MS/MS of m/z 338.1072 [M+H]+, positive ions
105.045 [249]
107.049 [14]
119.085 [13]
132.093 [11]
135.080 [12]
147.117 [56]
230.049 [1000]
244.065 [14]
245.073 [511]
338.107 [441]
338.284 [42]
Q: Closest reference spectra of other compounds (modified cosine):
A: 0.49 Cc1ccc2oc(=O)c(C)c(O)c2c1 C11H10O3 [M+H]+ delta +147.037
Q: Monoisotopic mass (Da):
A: 337.0997
Q: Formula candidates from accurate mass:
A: C17H15N5OS (+0.6 ppm), C14H13F2N5O3 (+3.8 ppm), C14H13F6N3 (-4.3 ppm); 35 CHNOPSFCl formulas within 5 ppm
Q: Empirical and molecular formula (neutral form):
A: C17H15N5OS
Q: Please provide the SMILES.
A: CCC(Oc1ccccc1)c1nn2c(-c3cccnc3)nnc2s1
Q: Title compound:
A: 6-(1-phenoxypropyl)-3-(pyridin-3-yl)[1,2,4]triazolo[3,4-b][1,3,4]thiadiazole
Q: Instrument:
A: Orbitrap ID-X
Q: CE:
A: NCE 20/30/60 merged
